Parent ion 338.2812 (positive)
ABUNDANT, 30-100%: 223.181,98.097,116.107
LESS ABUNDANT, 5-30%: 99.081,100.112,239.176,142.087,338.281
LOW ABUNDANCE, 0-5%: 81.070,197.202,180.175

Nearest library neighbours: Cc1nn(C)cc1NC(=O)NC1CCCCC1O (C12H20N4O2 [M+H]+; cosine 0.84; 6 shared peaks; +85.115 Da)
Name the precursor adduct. [M+H]+
Which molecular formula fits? C19H35N3O2
2D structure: CC1CCN(C2CCC(NC(=O)N3CCCC(O)C3C)CC2)CC1
Instrument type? Bruker timsTOF Pro 2
Energy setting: 40 eV
